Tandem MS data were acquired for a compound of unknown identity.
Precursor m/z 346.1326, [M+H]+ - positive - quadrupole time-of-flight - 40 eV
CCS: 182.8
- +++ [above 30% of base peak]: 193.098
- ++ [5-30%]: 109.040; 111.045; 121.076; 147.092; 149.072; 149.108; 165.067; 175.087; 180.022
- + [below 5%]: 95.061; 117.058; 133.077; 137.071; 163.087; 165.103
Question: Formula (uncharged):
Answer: C18H20ClN3O2
Question: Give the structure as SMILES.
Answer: Cn1ccnc1C1OCCCC1C(=O)N1Cc2ccc(Cl)cc2C1
